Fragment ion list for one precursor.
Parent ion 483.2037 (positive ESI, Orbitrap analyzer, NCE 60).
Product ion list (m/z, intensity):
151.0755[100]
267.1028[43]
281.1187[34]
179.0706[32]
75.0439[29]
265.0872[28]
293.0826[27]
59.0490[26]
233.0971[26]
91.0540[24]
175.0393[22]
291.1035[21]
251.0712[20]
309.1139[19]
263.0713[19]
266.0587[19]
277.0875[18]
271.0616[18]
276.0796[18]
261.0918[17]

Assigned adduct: [M+H]+. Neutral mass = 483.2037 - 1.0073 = 482.1964 Da.
A 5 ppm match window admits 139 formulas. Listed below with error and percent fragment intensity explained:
C25H27FN4O5 -0.3 ppm, 100%
C21H26N10O2S +0.7 ppm, 100%
C26H31N2O5P -1.3 ppm, 100%
C27H30O8 +4.9 ppm, 100%
Candidate C27H30O8 preferred (+4.9 ppm, RDBE 13); candidates such as C25H27FN4O5 achieve the same coverage only with more heteroatom kinds.
Can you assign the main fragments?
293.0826 C18H13O4+, loss of C9H18O4
281.1187 C18H17O3+, loss of C9H14O5
267.1028 C17H15O3+, loss of C10H16O5
265.0872 C17H13O3+, loss of C10H18O5
179.0706 C10H11O3+, loss of C17H20O5
151.0755 C9H11O2+, loss of C18H20O6
59.0490 C3H7O+, loss of C24H24O7
Classify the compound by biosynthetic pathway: Shikimates and Phenylpropanoids; Lignans
Which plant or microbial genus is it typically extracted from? Kadsura
Which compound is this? Heteroclitin D, C27H30O8, SMILES c12c3c(cc4c1C1(CO2)C(=O)C(OC)=C(OC)C=C1CC(C)C(C)C4OC(=O)C(C)=CC)OCO3.
